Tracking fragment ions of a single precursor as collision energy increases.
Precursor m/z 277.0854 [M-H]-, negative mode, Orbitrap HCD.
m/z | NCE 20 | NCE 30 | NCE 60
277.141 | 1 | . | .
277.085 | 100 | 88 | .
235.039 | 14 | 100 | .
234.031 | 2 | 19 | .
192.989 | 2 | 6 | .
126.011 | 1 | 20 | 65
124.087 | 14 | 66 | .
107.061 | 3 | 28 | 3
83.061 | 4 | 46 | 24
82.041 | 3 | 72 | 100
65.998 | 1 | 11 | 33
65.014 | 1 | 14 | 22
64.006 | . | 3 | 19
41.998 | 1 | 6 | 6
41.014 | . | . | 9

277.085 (C13H14ClN4O-) rules the low-energy spectrum, and 82.041 (C3H4N3-) rules the high-energy one.
formula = C13H15ClN4O
smiles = CC(C)n1ncc(C(=O)Nc2ccc(Cl)cc2)c1N
